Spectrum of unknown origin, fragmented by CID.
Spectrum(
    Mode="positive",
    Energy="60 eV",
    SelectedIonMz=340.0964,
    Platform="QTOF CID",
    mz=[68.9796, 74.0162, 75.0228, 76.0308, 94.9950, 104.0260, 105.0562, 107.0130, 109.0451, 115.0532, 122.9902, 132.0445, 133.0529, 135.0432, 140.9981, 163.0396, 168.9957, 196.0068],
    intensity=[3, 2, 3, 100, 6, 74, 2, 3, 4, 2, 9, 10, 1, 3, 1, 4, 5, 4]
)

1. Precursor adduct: [M+H]+
2. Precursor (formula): C14H18N3O5S+
3. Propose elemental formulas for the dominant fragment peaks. 196.0068 C8H6NO3S+; 168.9957 C7H5O3S+; 122.9902 C6H3OS+; 94.9950 C5H3S+; 76.0308 C6H4+
4. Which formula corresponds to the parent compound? C14H17N3O5S
5. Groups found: amide; sulfonamide; benzene ring
6. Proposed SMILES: CON(C)S(=O)(=O)c1cccc(C(=O)Nc2c(C)noc2C)c1
